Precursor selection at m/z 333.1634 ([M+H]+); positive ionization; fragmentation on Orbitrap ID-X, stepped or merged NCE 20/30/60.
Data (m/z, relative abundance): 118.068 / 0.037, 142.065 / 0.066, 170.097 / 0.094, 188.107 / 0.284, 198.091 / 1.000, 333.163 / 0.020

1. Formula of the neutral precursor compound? C18H24N2O2S
2. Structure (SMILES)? C1CCCc2c1[nH]c1ccc(C(=O)NC(CO)CCSC)cc21
3. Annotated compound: EiM08-40300
